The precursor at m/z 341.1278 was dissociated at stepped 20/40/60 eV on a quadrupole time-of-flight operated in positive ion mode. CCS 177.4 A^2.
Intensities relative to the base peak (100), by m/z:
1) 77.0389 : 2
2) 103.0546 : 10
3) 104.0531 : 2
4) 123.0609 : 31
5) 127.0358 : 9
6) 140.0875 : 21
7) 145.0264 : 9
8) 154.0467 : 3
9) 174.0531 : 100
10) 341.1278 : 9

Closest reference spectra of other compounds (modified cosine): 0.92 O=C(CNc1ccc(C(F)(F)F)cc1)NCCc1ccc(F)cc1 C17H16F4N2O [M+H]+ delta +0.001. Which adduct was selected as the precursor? [M+H]+. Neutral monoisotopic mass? 340.1199. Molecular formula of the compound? C17H16F4N2O. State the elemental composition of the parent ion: C17H17F4N2O+. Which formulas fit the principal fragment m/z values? 174.0531 C8H7F3N+, 140.0875 C8H11FN+, 123.0609 C8H8F+. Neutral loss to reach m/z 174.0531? C9H10FNO. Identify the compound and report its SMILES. O=C(CNc1cccc(C(F)(F)F)c1)NCCc1ccc(F)cc1. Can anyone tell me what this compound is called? N-[2-(4-fluorophenyl)ethyl]-2-{[3-(trifluoromethyl)phenyl]amino}acetamide.
